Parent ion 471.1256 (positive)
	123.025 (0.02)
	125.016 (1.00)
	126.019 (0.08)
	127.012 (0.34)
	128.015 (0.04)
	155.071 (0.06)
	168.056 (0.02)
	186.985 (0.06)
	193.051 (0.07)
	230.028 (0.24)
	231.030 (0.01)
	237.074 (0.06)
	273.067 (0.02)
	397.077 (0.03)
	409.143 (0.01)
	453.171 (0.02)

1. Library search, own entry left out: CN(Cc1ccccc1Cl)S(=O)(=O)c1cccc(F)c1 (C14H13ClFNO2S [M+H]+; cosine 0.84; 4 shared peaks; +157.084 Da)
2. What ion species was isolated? [M+NH4]+
3. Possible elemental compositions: C22H17F5NO2P (+0.1 ppm), C24H15F4N3S (-1.1 ppm), C20H21ClFN3O4S (-1.7 ppm), C21H13F2N5O5 (+7.3 ppm), C19H15F4N5O2S (+7.8 ppm); 316 CHNOPSFCl formulas within 10 ppm
4. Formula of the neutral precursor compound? C20H21ClFN3O4S
5. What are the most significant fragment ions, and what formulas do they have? 230.028 C9H9FNO3S+; 125.016 C7H6Cl+
6. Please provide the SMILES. CCNS(=O)(=O)c1ccc(F)c(C(=O)N2CCN(Cc3cccc(Cl)c3)C(=O)C2)c1
7. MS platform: Bruker timsTOF Pro 2
8. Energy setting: 40 eV
9. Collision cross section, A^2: 199.2
